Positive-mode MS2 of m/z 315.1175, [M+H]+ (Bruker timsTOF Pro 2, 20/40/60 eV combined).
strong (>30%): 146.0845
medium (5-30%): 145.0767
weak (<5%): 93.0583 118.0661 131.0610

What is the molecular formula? C17H18N2O2S. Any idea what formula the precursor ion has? C17H19N2O2S+. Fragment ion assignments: 146.0845 C9H10N2+, 145.0767 C9H9N2+. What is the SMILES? c1cc(C)n2cc(CS(=O)c3ccc(COC)cc3)nc2c1. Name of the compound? 2-{[4-(methoxymethyl)benzenesulfinyl]methyl}-5-methylimidazo[1,2-a]pyridine.
